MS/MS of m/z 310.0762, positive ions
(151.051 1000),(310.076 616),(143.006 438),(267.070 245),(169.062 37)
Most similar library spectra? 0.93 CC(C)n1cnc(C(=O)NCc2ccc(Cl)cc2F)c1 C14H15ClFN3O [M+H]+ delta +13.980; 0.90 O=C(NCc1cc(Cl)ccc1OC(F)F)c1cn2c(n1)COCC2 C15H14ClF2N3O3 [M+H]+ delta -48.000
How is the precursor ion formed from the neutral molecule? [M+H]+
Monoisotopic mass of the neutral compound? 309.0680
Formula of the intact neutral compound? C14H13ClFN3O2
Note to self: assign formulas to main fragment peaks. 151.051 C7H7N2O2+, 143.006 C7H5ClF+
What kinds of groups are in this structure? amide, benzene ring, imidazole, aryl fluoride, aryl chloride
Inferred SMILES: O=C(NCc1ccc(F)c(Cl)c1)c1cn2c(n1)COCC2
Instrument: Bruker timsTOF Pro 2
Collision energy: 20 eV
Collision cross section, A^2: 177.2
